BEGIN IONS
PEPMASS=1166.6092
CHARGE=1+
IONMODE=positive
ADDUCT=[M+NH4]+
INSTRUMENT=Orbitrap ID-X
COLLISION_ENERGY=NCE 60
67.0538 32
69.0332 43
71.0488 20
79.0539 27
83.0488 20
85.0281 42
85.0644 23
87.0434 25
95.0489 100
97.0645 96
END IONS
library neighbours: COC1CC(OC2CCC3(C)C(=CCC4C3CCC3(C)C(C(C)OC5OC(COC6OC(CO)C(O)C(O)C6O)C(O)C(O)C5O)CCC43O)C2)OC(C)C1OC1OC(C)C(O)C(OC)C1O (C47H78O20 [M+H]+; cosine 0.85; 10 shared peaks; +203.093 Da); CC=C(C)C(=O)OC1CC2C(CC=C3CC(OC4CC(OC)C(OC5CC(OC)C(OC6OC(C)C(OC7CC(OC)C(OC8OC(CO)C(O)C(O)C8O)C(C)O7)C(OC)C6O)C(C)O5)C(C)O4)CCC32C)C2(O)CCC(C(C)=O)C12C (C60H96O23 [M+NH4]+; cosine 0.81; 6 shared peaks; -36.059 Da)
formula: C59H88O22
fragments: 85.0281 C4H5O2+, 69.0332 C4H5O+, 67.0538 C5H7+
groups: ester; alcohol; methoxy; glycoside; benzene ring; steroid-type tetracycle
smiles: COC1CC(OC2CCC3(C)C(=CCC4C3C(OC(C)=O)C(OC(=O)C=Cc3ccccc3)C3(C)C(C(C)O)CCC43O)C2)OC(C)C1OC1CC(OC)C(OC2OC(C)C(OC3OC(CO)C(O)C(O)C3O)C(OC)C2O)C(C)O1
